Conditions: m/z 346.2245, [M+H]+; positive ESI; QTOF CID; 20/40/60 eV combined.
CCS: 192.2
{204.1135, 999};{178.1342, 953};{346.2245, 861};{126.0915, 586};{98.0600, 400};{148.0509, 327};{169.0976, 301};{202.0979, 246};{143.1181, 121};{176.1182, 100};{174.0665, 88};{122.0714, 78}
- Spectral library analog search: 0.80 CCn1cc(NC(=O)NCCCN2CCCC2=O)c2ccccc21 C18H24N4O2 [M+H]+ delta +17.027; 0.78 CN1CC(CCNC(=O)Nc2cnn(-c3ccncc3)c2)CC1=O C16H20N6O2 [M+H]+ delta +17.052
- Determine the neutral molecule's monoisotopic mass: 345.2165
- Determine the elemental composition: C18H27N5O2
- Which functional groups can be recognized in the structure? lactam; urea; pyridine; piperidine
- Which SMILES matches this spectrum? O=C(NCCCN1CCCC1=O)Nc1ccc(N2CCCCC2)nc1
